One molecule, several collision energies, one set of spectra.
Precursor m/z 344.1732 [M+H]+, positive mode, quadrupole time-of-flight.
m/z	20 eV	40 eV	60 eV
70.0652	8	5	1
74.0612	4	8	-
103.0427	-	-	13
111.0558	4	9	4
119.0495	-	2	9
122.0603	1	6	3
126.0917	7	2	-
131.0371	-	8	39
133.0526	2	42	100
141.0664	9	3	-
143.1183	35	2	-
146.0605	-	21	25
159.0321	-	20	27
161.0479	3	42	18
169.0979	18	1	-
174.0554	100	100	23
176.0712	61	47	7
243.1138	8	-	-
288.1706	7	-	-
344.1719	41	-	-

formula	C17H21N5O3
name	2-[1-(4-methoxyphenyl)-1H-1,2,3-triazole-4-carbonyl]-6-oxa-2,9-diazaspiro[4.5]decane
smiles	n1(-c2ccc(OC)cc2)cc(C(=O)N2CCC3(CNCCO3)C2)nn1
